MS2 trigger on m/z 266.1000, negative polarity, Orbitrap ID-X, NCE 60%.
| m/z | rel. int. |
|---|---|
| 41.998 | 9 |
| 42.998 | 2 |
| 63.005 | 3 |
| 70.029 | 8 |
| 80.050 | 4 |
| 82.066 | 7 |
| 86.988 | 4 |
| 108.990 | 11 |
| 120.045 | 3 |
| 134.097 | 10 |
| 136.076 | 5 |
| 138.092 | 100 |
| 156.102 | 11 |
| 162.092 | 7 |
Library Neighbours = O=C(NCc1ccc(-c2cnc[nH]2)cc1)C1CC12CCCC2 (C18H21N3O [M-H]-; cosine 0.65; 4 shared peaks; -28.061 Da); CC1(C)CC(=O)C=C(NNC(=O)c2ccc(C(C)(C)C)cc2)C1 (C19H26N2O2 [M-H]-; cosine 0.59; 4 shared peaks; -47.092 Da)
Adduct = [M-H]-
Formula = C11H16F3NO3
Groups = carboxylic acid, amide, piperidine, trifluoromethyl
Smiles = O=C(O)CCC1CCCN(C(=O)CC(F)(F)F)C1
